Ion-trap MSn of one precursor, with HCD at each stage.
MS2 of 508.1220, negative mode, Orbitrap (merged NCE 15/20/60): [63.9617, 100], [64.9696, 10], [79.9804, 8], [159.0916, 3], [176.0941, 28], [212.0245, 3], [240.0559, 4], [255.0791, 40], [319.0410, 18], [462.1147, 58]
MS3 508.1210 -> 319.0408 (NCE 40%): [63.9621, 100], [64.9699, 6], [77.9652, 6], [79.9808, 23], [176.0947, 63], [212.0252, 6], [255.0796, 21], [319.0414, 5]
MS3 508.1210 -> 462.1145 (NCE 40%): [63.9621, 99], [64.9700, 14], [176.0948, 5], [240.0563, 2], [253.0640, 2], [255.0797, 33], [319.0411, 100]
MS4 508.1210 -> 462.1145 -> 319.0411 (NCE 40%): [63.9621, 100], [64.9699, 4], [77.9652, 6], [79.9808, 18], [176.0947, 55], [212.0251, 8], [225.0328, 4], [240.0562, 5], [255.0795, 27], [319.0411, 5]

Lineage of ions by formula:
C22H26N3O7S2- -(CH2O2)-> C21H24N3O5S2- -(C10H9N)-> C11H15N2O5S2-
By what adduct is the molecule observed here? [M+HCOO]-. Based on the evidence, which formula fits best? C21H25N3O5S2. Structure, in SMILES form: COc1ccc(N2CCCCS2(=O)=O)cc1S(=O)(=O)NCCc1c[nH]c2ccccc12.
